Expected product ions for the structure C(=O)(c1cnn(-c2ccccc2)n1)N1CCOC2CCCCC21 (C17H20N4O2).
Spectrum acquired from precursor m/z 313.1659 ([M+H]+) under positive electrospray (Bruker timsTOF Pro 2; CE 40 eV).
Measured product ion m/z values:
S [above 30% of base peak]	172.051
M [5-30%]	116.050 117.046 171.068 215.093
W [below 5%]	81.070 89.039 216.077
